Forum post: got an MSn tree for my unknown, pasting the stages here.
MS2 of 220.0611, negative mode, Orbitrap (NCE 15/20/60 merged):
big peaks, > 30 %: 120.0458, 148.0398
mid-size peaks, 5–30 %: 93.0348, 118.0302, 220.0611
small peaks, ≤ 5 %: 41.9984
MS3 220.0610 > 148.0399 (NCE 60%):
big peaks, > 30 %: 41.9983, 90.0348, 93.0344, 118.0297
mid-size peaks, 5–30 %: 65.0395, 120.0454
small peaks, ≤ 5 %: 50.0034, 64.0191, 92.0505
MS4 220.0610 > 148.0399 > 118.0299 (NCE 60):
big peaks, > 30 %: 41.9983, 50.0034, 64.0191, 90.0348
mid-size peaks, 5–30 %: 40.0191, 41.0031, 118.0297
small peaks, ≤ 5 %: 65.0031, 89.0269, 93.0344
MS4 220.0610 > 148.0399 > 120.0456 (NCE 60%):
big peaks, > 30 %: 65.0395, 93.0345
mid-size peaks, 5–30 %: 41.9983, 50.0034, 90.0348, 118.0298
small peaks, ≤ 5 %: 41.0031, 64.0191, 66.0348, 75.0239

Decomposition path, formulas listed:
C11H10NO4- -(C3H4O2)-> C8H6NO2- -(CH2O)-> C7H4NO-
C11H10NO4- -(C3H4O2)-> C8H6NO2- -(CO)-> C7H6NO-
{"adduct": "[M-H]-", "formula": "C11H11NO4", "smiles": "O=C(O)CCN1C(=O)COc2ccccc21"}
